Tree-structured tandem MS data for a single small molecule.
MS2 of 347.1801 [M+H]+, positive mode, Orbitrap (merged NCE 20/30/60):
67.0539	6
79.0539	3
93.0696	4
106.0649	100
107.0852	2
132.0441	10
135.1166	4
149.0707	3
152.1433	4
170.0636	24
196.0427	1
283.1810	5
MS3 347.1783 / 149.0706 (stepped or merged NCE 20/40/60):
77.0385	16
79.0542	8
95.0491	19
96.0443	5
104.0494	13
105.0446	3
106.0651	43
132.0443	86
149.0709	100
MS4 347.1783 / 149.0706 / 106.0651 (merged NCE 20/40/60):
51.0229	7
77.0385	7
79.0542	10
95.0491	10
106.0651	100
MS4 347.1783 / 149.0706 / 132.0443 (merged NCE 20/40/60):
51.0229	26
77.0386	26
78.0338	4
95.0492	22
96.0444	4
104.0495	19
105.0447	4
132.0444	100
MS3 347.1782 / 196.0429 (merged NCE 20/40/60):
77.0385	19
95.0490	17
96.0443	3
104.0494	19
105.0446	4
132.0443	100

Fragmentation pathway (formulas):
C19H27N2O2S+, minus C11H18OS gives C8H9N2O+, minus CHNO gives C7H8N+
C19H27N2O2S+, minus C11H18OS gives C8H9N2O+, minus H3N gives C8H6NO+
C19H27N2O2S+, minus C10H17N gives C9H10NO2S+
FORMULA: C19H26N2O2S
SMILES: C[S+]([O-])Cc1ccccc1NC(=O)NC1CC2CC1C1CCCC21
